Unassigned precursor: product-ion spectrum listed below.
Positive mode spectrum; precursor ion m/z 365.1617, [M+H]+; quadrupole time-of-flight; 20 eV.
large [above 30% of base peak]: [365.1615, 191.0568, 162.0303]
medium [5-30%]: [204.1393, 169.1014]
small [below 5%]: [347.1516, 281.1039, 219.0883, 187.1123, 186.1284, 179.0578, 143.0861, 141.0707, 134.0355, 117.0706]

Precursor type [M+H]+; M(neutral) = 365.1617 - 1.0073 = 364.1544 Da.
81 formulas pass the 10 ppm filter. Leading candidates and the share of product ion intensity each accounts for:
C13H20N10OS +0.5 ppm, 100%
C18H25N2O4P -2.1 ppm, 100%
C20H20N4O3 +2.4 ppm, 100%
Coverage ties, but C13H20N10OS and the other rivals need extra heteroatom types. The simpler C20H20N4O3 is right (+2.4 ppm; RDBE 13).
Subformula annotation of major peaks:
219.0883 C10H11N4O2+, loss of C10H10O
204.1393 C13H18NO+, loss of C7H3N3O2
191.0568 C8H7N4O2+, loss of C12H14O
179.0578 C7H7N4O2+, loss of C13H14O
169.1014 C13H13+, loss of C7H8N4O3
162.0303 C7H4N3O2+, loss of C13H17NO
143.0861 C11H11+, loss of C9H10N4O3
Output: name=5-{3-phenyl-octahydropyrano[4,3-b]pyrrole-1-carbonyl}-1H,2H,3H-imidazo[4,5-b]pyridin-2-one; formula=C20H20N4O3; smiles=O=C(c1ccc2[nH]c(=O)[nH]c2n1)N1CC(c2ccccc2)C2COCCC21
